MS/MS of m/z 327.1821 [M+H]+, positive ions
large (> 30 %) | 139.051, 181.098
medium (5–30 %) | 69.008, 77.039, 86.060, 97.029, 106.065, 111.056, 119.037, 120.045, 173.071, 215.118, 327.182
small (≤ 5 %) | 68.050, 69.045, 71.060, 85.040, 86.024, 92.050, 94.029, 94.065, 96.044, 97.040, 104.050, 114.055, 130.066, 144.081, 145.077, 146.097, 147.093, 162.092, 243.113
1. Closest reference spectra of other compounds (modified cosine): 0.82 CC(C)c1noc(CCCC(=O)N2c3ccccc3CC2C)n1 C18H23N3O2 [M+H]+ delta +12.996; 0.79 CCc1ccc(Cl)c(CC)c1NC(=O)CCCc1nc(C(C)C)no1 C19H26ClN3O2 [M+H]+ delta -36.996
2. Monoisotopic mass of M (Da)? 326.1743
3. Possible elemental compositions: C18H22N4O2 (+1.7 ppm), C15H23FN4O3 (-1.8 ppm), C18H30OS2 (+3.1 ppm), C11H27N4O5P (+8.9 ppm), C14H18N10 (+9.9 ppm); 34 CHNOPSFCl formulas within 10 ppm
4. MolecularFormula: C18H22N4O2
5. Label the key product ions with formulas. 215.118 C13H15N2O+, 181.098 C9H13N2O2+, 173.071 C10H9N2O+, 139.051 C6H7N2O2+, 120.045 C7H6NO+, 111.056 C5H7N2O+, 106.065 C7H8N+, 77.039 C6H5+
6. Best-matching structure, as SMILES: CC(C)c1noc(CCCC(=O)N(CCC#N)c2ccccc2)n1
7. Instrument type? Bruker timsTOF Pro 2
8. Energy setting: stepped 20/40/60 eV
9. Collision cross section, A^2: 174.7
